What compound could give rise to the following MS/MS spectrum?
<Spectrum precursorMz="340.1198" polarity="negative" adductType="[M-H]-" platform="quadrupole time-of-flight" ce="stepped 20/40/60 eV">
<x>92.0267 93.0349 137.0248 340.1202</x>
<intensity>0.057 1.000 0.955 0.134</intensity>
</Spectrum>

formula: C19H19NO5
groups: carboxylic acid; amide; benzene ring
smiles: c1cc(OCCNC(=O)C2COc3ccccc3C2)ccc1C(=O)O
